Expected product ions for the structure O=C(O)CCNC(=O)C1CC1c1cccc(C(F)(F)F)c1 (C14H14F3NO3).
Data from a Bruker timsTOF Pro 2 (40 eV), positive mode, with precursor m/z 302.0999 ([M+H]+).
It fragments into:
115.0547;0.04 C9H7+
116.0632;0.05
127.0545;0.14 C10H7+
144.0576;0.75
145.0449;0.07 C10H6F+
159.0429;0.07
165.0516;0.49
185.0575;0.25 C10H8F3+
193.0467;1.00
195.0428;0.69 C11H6F3+
213.0526;0.43 C11H8F3O+
223.0488;0.23
